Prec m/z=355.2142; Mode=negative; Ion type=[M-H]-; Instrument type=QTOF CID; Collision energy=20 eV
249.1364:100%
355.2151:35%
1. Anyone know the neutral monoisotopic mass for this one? 356.2212
2. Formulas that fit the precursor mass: C20H28N4O2 (+0.7 ppm), C10H29FN10OS (-4.4 ppm), C17H34F2O3S (+5.1 ppm), C20H33FO2S (+8.3 ppm), C12H29FN6O5 (+8.8 ppm); 33 CHNOPSFCl formulas within 10 ppm
3. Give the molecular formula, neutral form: C20H28N4O2
4. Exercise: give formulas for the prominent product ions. 249.1364 C12H17N4O2-
5. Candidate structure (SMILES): CC(C)c1nc2n(n1)CC(NC(=O)C(C)(O)C(C)c1ccccc1)CC2
